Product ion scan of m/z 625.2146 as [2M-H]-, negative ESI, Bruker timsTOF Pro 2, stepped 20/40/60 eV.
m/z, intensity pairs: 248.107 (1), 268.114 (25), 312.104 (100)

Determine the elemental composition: C18H16FNO3. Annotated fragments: 312.104 C18H15FNO3-; 268.114 C17H15FNO-. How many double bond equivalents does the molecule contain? 11. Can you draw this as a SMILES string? Cc1ccc2c(c1)CN(C(=O)c1cc(F)cc(C(=O)O)c1)CC2.
